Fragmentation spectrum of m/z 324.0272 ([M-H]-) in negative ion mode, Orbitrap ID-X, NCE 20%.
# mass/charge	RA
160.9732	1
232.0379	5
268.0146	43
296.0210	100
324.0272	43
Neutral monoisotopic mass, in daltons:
325.0342
Molecular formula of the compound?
C13H7ClF3N5
Proposed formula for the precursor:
C13H6ClF3N5-
Which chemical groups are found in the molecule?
benzene ring; pyridine; trifluoromethyl; aryl chloride
Report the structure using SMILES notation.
FC(F)(F)c1cc(-c2cncc(-c3nn[nH]n3)c2)ccc1Cl
